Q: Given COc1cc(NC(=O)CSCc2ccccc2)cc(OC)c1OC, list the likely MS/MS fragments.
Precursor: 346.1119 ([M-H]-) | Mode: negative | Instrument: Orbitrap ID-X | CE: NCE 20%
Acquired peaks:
41.0028(20)
167.0589(26)
182.0824(100)
224.0934(13)
312.1253(3)
346.1140(6)
